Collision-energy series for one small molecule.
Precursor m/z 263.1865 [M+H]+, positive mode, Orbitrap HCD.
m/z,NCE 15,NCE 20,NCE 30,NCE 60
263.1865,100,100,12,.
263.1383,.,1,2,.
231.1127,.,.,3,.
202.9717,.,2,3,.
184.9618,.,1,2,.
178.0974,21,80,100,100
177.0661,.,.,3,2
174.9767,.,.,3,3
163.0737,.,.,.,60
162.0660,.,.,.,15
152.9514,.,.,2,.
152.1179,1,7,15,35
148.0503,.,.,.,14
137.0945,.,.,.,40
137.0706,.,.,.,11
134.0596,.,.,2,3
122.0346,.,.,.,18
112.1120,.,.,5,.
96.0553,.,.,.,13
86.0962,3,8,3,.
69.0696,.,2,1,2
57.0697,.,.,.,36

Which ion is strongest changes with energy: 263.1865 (C14H23N4O+) at the low end, 178.0974 (C9H12N3O+) at the high end.
Formula	C14H22N4O
Smiles	CC1CC(NC(=O)Nc2cnc(C(C)(C)C)nc2)C1
Name	1-(2-tert-butylpyrimidin-5-yl)-3-(3-methylcyclobutyl)urea
